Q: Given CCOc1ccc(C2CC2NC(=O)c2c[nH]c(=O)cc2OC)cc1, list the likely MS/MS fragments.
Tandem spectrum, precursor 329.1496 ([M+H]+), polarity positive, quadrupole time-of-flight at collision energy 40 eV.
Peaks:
>30%: [133.065 [C9H9O+], 152.035 [C7H6NO3+]]
5-30%: [105.070 [C8H9+], 107.049 [C7H7O+], 108.046 [C6H6NO+], 124.040 [C6H6NO2+], 161.097 [C11H13O+], 178.123 [C11H16NO+]]
<5%: [92.997 [C5HO2+], 109.028 [C6H5O2+], 120.008 [C6H2NO2+], 181.061 [C8H9N2O3+]]
